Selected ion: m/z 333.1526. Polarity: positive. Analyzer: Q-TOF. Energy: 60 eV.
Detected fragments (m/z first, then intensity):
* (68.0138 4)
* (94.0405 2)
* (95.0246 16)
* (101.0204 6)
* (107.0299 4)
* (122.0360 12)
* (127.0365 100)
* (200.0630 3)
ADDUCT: [M+H]+
FORMULA: C17H18F2N4O
SMILES: Nc1ncncc1C(=O)N(Cc1cc(F)ccc1F)C1CCCC1
NAME: 4-amino-N-cyclopentyl-N-[(2,5-difluorophenyl)methyl]pyrimidine-5-carboxamide
